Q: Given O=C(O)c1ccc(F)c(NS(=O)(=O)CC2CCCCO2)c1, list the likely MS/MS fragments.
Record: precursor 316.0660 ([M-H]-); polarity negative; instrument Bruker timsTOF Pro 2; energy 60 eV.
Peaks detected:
88.019:125 (C6H2N-)
89.027:234 (C6H3N-)
90.036:416
105.021:25
109.033:166 (C3H9O2S-)
110.041:1000 (C6H5FN-)
152.988:74
154.031:59 (C7H5FNO2-)
Ion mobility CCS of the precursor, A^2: 169.5
